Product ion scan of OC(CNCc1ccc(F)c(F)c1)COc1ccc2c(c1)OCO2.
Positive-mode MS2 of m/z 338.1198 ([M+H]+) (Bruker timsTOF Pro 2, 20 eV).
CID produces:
质荷比,相对强度 %
338.1207,100
303.0836,5
211.0841,5
200.0886,19
193.0735,4
182.0781,5
177.0549,7
156.0625,5
151.0390,4
127.0358,39
74.0603,7
CCS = 178.1
